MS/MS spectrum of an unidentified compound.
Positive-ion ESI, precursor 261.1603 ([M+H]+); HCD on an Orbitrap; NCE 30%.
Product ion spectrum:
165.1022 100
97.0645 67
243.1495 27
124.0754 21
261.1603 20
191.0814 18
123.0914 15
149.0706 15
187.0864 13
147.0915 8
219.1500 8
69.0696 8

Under [M+H]+, neutral M equals 261.1603 - 1.0073 = 260.1530 Da.
5 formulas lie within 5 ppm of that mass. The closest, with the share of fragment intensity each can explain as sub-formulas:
C15H20N2O2 +2.1 ppm, 100%
C12H21FN2O3 -2.3 ppm, 49%
C13H25O3P -4.3 ppm, 37%
The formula C15H20N2O2 best accounts for the observed fragments, at +2.1 ppm and RDBE 7.
Interpretation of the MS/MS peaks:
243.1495 C15H19N2O+, loss of water (H2O)
219.1500 C13H19N2O+, loss of ketene (C2H2O)
191.0814 C10H11N2O2+, loss of C5H10
187.0864 C11H11N2O+, loss of C4H10O
165.1022 C9H13N2O+, loss of C6H8O
149.0706 C8H9N2O+, loss of C7H12O
147.0915 C9H11N2+, loss of C6H10O2
123.0914 C7H11N2+, loss of C8H10O2
97.0645 C6H9O+, loss of C9H12N2O
For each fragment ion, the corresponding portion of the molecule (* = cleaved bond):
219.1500 *Nc1cccc(NC(=O)C2CC2(C)C)c1C
191.0814 *C(=O)Nc1cccc(NC(C)=O)c1C
165.1022 *Nc1cccc(NC(C)=O)c1C
123.0914 *Nc1cccc(N*)c1C
Record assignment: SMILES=CC(=O)Nc1cccc(NC(=O)C2CC2(C)C)c1C; formula=C15H20N2O2
